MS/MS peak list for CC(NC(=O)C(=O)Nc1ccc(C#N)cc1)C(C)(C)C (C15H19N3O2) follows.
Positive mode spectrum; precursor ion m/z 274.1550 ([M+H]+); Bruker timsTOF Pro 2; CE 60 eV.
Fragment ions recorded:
75.023 3
90.035 100
92.050 5
102.035 16
117.045 11
118.030 8
119.060 4
145.040 72
